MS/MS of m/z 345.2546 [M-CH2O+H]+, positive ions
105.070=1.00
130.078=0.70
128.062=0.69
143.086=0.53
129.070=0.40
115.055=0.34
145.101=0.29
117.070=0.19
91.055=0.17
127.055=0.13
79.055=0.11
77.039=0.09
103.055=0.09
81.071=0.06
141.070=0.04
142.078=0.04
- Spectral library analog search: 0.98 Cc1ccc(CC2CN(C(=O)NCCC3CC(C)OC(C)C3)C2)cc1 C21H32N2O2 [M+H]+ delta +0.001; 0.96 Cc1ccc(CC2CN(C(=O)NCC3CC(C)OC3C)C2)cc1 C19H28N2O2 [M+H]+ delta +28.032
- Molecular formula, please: C22H34N2O3
- Which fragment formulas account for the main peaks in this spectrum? 130.078 C10H10+; 128.062 C10H8+; 105.070 C8H9+
- Any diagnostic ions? 77.039 = phenyl
- Inferred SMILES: Cc1ccccc1C1(CNC(=O)N2CCC(OCC(C)C)C2)CCOCC1
- Instrument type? Bruker timsTOF Pro 2
- Which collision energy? 60 eV
- Collision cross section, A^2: 192.8
